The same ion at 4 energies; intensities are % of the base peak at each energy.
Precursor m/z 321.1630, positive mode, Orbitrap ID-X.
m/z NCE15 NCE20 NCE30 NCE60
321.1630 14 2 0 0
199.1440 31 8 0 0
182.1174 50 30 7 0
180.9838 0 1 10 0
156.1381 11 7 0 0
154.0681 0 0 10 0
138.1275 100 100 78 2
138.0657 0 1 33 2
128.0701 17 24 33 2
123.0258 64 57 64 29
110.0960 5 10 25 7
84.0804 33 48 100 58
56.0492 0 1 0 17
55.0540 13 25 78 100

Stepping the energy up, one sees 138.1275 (C9H16N+) lose its lead to 55.0540 (C4H7+).
adduct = [M+H]+
formula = C17H24N2O2S
smiles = O=C(NC1CC1c1ccsc1)N1CCC(OC2CCC2)CC1
